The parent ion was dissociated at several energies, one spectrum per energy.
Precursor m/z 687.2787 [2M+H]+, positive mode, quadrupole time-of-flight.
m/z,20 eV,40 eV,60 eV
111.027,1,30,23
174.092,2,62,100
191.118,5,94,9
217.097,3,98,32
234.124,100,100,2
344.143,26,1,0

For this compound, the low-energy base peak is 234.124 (C12H16N3O2+) and the high-energy base peak is 174.092 (C11H12NO+).
Formula	C18H21N3O2S
Smiles	CC(NC(=O)NCc1cccc(N2CCCC2=O)c1)c1cccs1
